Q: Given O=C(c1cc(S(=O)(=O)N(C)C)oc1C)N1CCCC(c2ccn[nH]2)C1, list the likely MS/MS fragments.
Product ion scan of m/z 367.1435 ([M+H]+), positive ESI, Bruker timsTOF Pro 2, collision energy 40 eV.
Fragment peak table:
SHORT [≤ 5 %]: [109.029 [C6H5O2+] 150.103 [C8H12N3+] 152.119 [C8H14N3+] 178.098 [C9H12N3O+]]
MEDIUM [5–30 %]: [96.081 [C6H10N+] 124.076 [C7H10NO+] 152.071 [C8H10NO2+]]
TALL [> 30 %]: [216.033 [C8H10NO4S+]]
